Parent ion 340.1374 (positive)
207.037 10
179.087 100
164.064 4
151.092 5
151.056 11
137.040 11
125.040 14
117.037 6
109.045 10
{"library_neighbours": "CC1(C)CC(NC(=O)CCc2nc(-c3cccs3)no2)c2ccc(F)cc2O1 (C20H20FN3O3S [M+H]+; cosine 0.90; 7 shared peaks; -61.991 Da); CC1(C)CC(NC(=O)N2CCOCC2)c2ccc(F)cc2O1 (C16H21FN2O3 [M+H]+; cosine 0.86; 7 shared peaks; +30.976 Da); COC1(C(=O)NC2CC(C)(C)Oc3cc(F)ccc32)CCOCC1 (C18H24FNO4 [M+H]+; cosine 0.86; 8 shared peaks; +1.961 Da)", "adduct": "[M+H]+", "candidate_formulas": "C15H24F3NS2 (-0.3 ppm), C17H22FNO3S (-0.9 ppm), C10H22N5O6P (-1.9 ppm), C12H18ClN9O (-6.4 ppm), C9H19ClFN9O2 (-9.7 ppm); 53 CHNOPSFCl formulas within 10 ppm", "formula": "C17H22FNO3S", "fragments": "179.087 C11H12FO+, 151.056 C9H8FO+, 125.040 C7H6FO+", "diagnostic_ions": "109.045 = fluorobenzyl", "smiles": "C1(O)(C(=O)NC2CC(C)(C)Oc3cc(F)ccc32)CCSCC1", "instrument": "Bruker timsTOF Pro 2", "collision_energy": "40 eV", "ccs": "180.4"}
